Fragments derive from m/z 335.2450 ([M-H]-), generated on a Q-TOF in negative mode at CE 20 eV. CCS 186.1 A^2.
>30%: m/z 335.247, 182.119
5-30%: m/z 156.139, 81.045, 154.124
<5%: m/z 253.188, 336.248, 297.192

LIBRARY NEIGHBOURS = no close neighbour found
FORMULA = C18H32N4O2
SMILES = Cc1nccn1CC(C)CNC(=O)NC(C)(CO)C1CCCCC1
